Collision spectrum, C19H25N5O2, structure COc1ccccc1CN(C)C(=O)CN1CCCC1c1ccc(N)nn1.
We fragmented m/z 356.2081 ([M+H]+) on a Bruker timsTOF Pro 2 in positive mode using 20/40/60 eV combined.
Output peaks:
177.1141 100
148.0873 26
149.0831 17
121.0657 16
91.0549 14
146.0717 9
356.2089 8
82.0658 7
